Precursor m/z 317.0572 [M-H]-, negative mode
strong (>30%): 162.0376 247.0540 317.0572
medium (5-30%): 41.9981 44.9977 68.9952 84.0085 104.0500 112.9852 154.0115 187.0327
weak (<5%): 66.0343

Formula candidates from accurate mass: C13H13F3N2O2S (-1.6 ppm), C16H12F2N2OS (+2.0 ppm), C9H20FN2O3PS2 (+2.4 ppm); 38 CHNOPSFCl formulas within 5 ppm
Assigned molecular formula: C13H13F3N2O2S
Elemental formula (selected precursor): C13H12F3N2O2S-
Formula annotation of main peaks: 247.0540 C12H11N2O2S-, 84.0085 C3H2NO2-, 68.9952 CF3-, 66.0343 C4H4N-, 41.9981 CNO-
RDBE: 7
What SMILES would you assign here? Cc1ccc(-c2c[nH]cc2C(=O)NCC(O)C(F)(F)F)s1
MS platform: Orbitrap ID-X
Collision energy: stepped or merged NCE 20/30/60
